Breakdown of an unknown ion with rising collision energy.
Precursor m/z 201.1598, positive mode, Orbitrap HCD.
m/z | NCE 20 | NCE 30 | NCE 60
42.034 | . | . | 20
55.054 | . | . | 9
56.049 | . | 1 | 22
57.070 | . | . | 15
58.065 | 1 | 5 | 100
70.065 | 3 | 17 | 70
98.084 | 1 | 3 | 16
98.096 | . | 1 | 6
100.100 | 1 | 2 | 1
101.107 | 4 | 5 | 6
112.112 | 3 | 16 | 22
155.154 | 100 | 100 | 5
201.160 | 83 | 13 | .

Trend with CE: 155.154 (C9H19N2+) dominant early, 58.065 (C3H8N+) dominant late.
Question: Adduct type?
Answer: [M+H]+
Question: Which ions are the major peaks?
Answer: 155.154 C9H19N2+; 112.112 C7H14N+; 98.084 C5H10N2+; 70.065 C4H8N+; 58.065 C3H8N+; 57.070 C4H9+; 56.049 C3H6N+; 42.034 C2H4N+
Question: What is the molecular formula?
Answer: C10H20N2O2
Question: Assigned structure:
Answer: CC(C)C(C(=O)O)N1CCN(C)CC1
